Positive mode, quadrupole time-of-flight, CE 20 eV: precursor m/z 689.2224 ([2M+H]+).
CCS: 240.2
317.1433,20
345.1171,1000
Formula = C17H14F2N4O2
